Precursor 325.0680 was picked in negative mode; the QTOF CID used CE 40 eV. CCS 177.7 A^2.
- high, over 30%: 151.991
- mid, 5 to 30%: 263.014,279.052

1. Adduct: [M-H]-
2. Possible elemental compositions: C16H17Cl2FN2 (0.0 ppm), C14H13ClF2N4O (+2.1 ppm), C22H14OS (-3.9 ppm), C10H17F2N4O2PS (-7.7 ppm), C16H16ClFO4 (+9.7 ppm); 84 CHNOPSFCl formulas within 10 ppm
3. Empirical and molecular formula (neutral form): C14H13ClF2N4O
4. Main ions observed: 151.991 C7H3ClNO-
5. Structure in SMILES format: O=C(c1cc(F)c(Cl)cc1F)N1CCCCC1c1nc[nH]n1
